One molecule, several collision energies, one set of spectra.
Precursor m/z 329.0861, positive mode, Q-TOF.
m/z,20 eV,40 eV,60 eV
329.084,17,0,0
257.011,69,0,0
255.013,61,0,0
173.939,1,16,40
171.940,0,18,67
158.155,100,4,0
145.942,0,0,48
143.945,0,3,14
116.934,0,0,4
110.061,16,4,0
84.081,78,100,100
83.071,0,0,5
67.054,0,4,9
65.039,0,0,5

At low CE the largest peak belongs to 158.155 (C9H20NO+); by high CE, 84.081 (C5H10N+) is largest.
{"adduct": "[M+H]+", "fragments": "255.013 C10H12BrN2O+; 171.940 C5H3BrNO+; 158.155 C9H20NO+; 143.945 C4H3BrN+; 110.061 C6H8NO+; 84.081 C5H10N+", "formula": "C14H21BrN2O2", "smiles": "CC(C)COC1CCN(C(=O)c2cc(Br)c[nH]2)CC1"}
